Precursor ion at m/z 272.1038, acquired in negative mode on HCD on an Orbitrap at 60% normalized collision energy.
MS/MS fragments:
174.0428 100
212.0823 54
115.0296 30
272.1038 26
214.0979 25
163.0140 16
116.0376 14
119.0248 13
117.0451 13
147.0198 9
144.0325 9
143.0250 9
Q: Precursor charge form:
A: [M-H]-
Q: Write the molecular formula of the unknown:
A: C14H15N3O3
Q: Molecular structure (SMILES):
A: COC(=O)c1n[nH]c2ccc(C(=O)N3CCCC3)cc12
